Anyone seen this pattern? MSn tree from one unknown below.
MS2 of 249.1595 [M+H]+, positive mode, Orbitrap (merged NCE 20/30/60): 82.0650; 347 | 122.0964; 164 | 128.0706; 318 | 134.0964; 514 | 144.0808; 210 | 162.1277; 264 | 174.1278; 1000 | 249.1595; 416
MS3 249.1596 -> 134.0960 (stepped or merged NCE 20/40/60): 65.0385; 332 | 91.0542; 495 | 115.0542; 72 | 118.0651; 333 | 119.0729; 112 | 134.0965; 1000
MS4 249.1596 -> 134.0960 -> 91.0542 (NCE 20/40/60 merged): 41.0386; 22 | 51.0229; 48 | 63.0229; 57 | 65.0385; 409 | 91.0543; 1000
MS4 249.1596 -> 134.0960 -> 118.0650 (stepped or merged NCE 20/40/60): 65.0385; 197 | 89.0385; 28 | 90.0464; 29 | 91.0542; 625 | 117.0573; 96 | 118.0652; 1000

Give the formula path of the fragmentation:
C14H21N2O2+ -(C5H9NO2)-> C9H12N+ -(C2H5N)-> C7H7+
C14H21N2O2+ -(C5H9NO2)-> C9H12N+ -(CH4)-> C8H8N+
{"formula": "C14H20N2O2", "smiles": "CCC1CN(C)c2ccccc2CN1CC(=O)O"}
